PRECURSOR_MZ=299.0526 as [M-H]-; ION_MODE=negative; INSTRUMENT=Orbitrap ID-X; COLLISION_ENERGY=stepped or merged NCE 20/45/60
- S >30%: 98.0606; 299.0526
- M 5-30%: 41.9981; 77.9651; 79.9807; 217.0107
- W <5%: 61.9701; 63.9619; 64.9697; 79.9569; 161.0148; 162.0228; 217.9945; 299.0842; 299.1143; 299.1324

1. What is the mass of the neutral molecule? 300.0602
2. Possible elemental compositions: C12H16N2O3S2 (-1.2 ppm), C8H13FN2O9 (-2.1 ppm), C13H17O4PS (+4.5 ppm); 31 CHNOPSFCl formulas within 5 ppm
3. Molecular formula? C12H16N2O3S2
4. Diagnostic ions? 41.9981 = cyanate
5. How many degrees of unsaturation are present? 6
6. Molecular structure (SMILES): O=C(CC1CC1)NS(=O)(=O)N1CCc2sccc2C1
